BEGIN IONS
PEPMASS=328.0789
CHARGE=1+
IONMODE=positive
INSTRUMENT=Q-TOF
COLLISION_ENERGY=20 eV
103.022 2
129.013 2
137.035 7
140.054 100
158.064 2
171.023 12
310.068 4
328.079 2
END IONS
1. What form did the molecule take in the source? [M+H]+
2. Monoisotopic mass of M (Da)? 327.0711
3. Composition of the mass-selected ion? C13H18N3O3S2+
4. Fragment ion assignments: 171.023 C6H7N2O2S+, 140.054 C7H10NS+, 137.035 C6H5N2O2+
5. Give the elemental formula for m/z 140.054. C7H10NS+
6. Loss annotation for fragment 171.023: C7H11NOS
7. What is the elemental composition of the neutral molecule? C13H17N3O3S2
8. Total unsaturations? 7
9. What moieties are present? amide; thiazole
10. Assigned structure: CCCc1nc(CS(=O)CC(=O)Nc2cc(C)on2)cs1
11. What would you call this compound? N-(5-methyl-1,2-oxazol-3-yl)-2-[(2-propyl-1,3-thiazol-4-yl)methanesulfinyl]acetamide
